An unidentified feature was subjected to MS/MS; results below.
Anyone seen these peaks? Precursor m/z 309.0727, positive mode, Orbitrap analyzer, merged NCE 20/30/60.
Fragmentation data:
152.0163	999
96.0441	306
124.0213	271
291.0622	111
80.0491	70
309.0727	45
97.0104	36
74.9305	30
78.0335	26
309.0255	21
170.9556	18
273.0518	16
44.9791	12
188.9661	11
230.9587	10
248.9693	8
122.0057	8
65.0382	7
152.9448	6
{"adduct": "[M+H]+", "neutral_mass": "308.0653", "fragments": "291.0622 C14H15N2OS2+, 152.0163 C7H6NOS+, 124.0213 C6H6NS+, 97.0104 C5H5S+, 80.0491 C5H6N+", "neutral_losses": "H2O (water) to 291.0622", "formula": "C14H16N2O2S2", "rdbe": "8", "smiles": "CSc1ncccc1C(=O)NCC(C)(O)c1cccs1"}
